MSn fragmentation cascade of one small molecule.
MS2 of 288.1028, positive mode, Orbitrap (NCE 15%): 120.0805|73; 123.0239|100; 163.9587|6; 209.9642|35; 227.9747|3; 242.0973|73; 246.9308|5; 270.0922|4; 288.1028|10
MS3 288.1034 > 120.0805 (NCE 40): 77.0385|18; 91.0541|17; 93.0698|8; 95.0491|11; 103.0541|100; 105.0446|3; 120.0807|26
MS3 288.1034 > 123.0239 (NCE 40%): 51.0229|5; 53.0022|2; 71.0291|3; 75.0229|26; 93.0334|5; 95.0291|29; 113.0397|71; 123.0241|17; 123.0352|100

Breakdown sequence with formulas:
C16H15FNO3+ -(C8H5FO3)-> C8H10N+
C16H15FNO3+ -(C9H11NO2)-> C7H4FO+
Question: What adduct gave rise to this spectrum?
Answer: [M+H]+
Question: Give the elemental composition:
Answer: C16H14FNO3
Question: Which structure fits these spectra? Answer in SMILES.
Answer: O=C(NC(Cc1ccccc1)C(=O)O)c1ccc(F)cc1
